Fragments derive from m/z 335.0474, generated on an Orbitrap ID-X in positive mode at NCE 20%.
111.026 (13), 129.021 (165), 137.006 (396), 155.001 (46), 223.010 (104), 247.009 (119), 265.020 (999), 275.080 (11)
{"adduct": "[M+H]+", "neutral_mass": "334.0404", "formula": "C13H11ClN6OS", "smiles": "O=C(CC(c1ccsc1)n1cnnn1)Nc1ccc(Cl)cn1"}
